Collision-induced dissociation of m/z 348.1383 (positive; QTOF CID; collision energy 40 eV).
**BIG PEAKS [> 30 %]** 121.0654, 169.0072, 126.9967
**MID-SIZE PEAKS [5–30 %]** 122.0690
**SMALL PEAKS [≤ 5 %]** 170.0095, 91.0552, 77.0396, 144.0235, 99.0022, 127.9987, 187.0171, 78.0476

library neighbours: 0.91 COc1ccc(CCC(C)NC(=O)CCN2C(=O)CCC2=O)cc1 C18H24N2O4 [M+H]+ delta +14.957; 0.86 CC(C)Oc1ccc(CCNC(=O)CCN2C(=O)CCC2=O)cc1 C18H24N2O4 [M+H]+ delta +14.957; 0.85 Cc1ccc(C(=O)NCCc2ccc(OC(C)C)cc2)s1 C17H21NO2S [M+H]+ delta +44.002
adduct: [M+H]+
neutral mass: 347.1304
formula: C17H21N3O3S
diagnostic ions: 121.0654 = methoxybenzyl; 91.0552 = benzyl/tropylium; 77.0396 = phenyl
groups: amide, methoxy, benzene ring, thiazole
smiles: COc1ccc(CCC(C)NC(=O)c2csc(NC(C)=O)n2)cc1
